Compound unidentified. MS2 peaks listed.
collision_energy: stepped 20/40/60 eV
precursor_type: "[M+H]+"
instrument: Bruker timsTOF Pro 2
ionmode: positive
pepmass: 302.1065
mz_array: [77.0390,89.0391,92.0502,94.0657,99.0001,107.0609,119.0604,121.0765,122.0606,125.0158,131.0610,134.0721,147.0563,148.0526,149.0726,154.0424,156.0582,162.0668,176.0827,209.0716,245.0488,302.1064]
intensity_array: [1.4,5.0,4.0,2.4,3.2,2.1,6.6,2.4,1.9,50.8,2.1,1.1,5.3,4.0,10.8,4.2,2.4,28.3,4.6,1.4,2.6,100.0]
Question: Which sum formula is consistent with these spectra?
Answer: C16H16ClN3O
Question: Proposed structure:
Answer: CN(Cc1ccccc1Cl)C(=O)c1cncnc1C1CC1
Question: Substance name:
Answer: N-[(2-chlorophenyl)methyl]-4-cyclopropyl-N-methylpyrimidine-5-carboxamide
